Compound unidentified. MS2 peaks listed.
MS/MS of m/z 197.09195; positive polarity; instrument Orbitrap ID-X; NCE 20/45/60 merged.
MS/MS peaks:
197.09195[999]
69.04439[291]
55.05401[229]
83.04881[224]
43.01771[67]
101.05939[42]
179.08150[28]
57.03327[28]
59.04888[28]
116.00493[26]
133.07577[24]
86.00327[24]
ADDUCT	[M+H]+
FORMULA	C9H12N2O3
SMILES	C1CC(Cn2ccnc2)OC1C(=O)O
